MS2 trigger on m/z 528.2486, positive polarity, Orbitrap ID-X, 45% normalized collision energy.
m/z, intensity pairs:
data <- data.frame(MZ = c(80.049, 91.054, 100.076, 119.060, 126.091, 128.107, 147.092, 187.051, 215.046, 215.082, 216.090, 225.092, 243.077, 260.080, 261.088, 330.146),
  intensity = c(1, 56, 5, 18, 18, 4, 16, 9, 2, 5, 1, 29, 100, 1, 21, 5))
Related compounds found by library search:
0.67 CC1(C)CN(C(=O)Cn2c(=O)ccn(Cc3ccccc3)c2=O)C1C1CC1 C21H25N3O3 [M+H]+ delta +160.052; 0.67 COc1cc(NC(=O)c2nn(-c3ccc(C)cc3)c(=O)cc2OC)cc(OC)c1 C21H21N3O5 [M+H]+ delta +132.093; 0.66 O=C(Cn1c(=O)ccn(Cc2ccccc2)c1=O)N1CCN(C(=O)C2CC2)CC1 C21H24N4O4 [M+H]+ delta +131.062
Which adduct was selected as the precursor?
[M+H]+
Possible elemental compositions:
C26H34ClN7O3 (+0.3 ppm), C19H40Cl2N9O2P (-1.2 ppm), C31H33N3O5 (-1.3 ppm), C31H39ClFNOS (-2.2 ppm); 147 CHNOPSFCl formulas within 5 ppm
Top-ranked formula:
C31H33N3O5
What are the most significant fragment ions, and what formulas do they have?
243.077 C13H11N2O3+; 225.092 C15H13O2+; 126.091 C7H12NO+; 119.060 C7H7N2+; 91.054 C7H7+
Identify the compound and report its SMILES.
Cc1cc(C(O)=C2C(=O)C(=O)N(CCCN3CCOCC3)C2c2ccncc2)ccc1OCc1ccccc1
